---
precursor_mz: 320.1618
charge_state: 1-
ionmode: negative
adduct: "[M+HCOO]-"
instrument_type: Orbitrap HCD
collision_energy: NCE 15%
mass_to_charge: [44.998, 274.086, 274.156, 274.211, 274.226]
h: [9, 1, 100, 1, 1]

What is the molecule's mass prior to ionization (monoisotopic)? 275.1634
Which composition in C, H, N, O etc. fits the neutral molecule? C15H21N3O2
Ion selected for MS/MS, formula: C16H22N3O4-
Structure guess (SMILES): Cc1ncccc1C(=O)NCC(=O)NC1CCCCC1
